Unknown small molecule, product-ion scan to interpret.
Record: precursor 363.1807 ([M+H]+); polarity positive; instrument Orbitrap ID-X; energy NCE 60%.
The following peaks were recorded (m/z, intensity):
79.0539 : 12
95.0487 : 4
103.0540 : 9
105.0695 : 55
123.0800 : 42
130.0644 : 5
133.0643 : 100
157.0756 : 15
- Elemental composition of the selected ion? C21H23N4O2+
- Give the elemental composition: C21H22N4O2
- Annotated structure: Cc1cc(C)cc(C(=O)NCC(=O)NCc2ccccc2-n2ccnc2)c1
